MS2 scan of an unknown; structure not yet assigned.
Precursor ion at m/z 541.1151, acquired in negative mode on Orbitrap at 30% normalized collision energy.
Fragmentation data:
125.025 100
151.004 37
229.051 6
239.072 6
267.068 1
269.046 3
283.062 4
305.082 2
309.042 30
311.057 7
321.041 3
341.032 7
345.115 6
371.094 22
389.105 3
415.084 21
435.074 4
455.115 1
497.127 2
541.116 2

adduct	[M-H]-
formula	C30H22O10
np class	Shikimates and Phenylpropanoids; Flavonoids; Flavanones
smiles	O=C1c2c(O)cc(O)cc2OC(c2ccc(O)cc2)C1C1C(=O)c2c(O)cc(O)cc2OC1c1ccc(O)cc1
